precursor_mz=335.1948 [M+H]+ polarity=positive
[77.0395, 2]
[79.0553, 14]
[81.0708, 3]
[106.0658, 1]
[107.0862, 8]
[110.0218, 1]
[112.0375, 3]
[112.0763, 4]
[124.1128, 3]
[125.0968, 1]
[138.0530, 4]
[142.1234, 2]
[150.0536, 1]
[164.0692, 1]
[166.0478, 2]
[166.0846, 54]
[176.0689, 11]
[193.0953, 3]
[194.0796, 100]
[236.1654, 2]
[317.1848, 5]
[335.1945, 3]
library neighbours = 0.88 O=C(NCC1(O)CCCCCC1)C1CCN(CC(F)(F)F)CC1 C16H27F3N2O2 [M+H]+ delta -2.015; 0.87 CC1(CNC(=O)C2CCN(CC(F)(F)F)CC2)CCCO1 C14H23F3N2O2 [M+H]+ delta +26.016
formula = C16H25F3N2O2
precursor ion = C16H26F3N2O2+
smiles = O=C(NC1C2CCC(C2)C1CO)C1CCN(CC(F)(F)F)CC1
instrument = Bruker timsTOF Pro 2
collision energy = 40 eV
ccs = 177.0
